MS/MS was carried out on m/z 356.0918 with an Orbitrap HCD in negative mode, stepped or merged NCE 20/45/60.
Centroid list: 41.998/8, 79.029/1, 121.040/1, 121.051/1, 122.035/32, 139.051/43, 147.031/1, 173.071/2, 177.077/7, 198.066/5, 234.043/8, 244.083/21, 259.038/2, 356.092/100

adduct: [M-H]-
formula: C17H16ClN5O2
smiles: c1(Cl)ccccc1C(=O)Nc1cc(C)nn1-c1nc(=O)c(C)c(C)[nH]1
